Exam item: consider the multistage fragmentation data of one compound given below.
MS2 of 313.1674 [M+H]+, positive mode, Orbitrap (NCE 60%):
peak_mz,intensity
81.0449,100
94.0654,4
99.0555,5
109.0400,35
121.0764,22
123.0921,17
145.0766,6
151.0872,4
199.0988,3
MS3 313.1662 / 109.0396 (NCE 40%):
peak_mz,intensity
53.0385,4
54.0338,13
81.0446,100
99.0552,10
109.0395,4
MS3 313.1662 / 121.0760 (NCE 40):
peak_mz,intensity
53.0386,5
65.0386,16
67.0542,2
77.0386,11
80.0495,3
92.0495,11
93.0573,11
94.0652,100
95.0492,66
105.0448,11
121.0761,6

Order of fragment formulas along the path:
C17H21N4O2+, minus C12H16N2O gives C5H5N2O+
C17H21N4O2+, minus C10H12N2O2 gives C7H9N2+
Question: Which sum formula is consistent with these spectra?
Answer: C17H20N4O2
Question: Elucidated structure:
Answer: CC(C)n1ccc(CC(=O)N2CCC(=O)Nc3ccccc32)n1
